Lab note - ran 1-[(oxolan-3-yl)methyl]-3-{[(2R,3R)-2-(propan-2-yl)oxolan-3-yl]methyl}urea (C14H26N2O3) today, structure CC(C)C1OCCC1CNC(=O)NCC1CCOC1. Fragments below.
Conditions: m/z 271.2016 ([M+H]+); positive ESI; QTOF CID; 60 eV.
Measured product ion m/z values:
+++ (over 30%): [79.0547, 81.0708, 83.0499, 102.0915]
++ (5 to 30%): [85.0658, 91.0542, 109.1012, 77.0390, 94.0662, 80.0638, 83.0851, 67.0550]
